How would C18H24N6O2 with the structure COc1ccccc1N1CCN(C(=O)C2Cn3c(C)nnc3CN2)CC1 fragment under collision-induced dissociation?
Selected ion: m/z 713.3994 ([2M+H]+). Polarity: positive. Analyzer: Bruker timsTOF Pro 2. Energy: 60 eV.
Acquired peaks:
tall (>30%): 357.202 [C18H25N6O2+]. medium (5-30%): 137.083 [C6H9N4+],193.134 [C11H17N2O+],274.154 [C15H20N3O2+]. short (<5%): 82.067,139.098 [C6H11N4+],165.077 [C7H9N4O+],234.133 [C11H16N5O+],244.144 [C14H18N3O+].
CCS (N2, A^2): 282.5
